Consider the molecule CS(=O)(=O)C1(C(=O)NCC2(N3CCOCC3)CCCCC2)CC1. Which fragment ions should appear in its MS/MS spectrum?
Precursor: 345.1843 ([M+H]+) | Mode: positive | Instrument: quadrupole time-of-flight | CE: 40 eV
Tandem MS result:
88.0765   0.447 [C4H10NO+]
93.0708   0.038 [C7H9+]
95.0862   0.741 [C7H11+]
147.0119   1.000 [C5H7O3S+]
164.0384   0.248 [C5H10NO3S+]
176.0383   0.022 [C6H10NO3S+]
